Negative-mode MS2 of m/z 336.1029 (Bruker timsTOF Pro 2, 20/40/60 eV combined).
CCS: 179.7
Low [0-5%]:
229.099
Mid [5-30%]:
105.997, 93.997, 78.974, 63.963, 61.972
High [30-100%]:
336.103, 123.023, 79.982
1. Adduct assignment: [M-H]-
2. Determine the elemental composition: C15H19N3O4S
3. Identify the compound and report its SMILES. Cc1nc(CCC(=O)NCCS(N)(=O)=O)oc1-c1ccccc1
